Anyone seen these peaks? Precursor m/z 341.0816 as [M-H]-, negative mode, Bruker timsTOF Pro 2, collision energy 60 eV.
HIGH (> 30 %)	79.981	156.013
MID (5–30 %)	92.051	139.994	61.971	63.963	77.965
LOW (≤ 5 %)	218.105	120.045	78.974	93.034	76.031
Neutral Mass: 342.0886
Fragments: 156.013 C6H6NO2S-, 139.994 C6H4O2S-, 120.045 C7H6NO-, 92.051 C6H6N-, 79.981 H2NO2S-, 77.965 NO2S-, 63.963 O2S-, 61.971 NOS-
Formula: C14H18N2O6S
Rdbe: 7
Smiles: COc1ccc(S(N)(=O)=O)cc1C(=O)N1CCC(C)(C(=O)O)C1
